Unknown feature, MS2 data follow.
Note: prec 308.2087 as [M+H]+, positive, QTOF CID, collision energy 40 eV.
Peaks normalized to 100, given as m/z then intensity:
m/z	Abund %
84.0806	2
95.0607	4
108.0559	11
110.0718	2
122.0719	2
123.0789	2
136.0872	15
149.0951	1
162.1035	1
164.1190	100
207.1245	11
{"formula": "C15H25N5O2", "smiles": "N(C(=O)NCC(O)C1CC1)C1CCCN(c2cnn(C)c2)C1"}
